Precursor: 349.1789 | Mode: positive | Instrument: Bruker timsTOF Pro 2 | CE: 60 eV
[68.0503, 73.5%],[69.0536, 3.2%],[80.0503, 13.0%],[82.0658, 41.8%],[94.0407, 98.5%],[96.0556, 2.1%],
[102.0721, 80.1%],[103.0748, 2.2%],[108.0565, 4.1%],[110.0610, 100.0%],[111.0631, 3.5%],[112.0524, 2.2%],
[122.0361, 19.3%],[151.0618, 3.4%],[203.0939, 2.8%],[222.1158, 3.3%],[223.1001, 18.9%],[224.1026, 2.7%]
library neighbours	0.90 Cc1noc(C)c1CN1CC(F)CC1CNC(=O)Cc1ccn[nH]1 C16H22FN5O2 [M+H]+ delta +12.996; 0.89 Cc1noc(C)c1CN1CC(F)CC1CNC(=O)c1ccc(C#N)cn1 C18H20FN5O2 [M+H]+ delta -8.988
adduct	[M+H]+
neutral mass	348.1710
candidate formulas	C18H24F4O2 (+1.1 ppm), C16H21FN6O2 (+1.8 ppm), C19H28N2S2 (+6.4 ppm), C18H30ClFOS (+7.6 ppm); 54 CHNOPSFCl formulas within 10 ppm
formula	C16H21FN6O2
fragments	223.1001 C10H12FN4O+, 151.0618 C6H7N4O+, 102.0721 C5H9FN+, 82.0658 C5H8N+, 68.0503 C4H6N+
smiles	Cc1noc(C)c1CN1CC(F)CC1CNC(=O)c1nccnc1N
